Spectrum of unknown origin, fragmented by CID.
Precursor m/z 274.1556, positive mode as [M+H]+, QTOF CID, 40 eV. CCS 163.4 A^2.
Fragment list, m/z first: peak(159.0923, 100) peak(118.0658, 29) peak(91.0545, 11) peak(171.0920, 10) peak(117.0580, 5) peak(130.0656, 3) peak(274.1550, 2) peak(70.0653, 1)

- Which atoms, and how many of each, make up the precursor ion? C15H20N3O2+
- Peak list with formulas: 171.0920 C11H11N2+; 159.0923 C10H11N2+
- Which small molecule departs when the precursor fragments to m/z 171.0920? C4H9NO2
- Candidate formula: C15H19N3O2
- Translate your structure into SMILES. Cc1ncc(CNCC2COCO2)n1-c1ccccc1
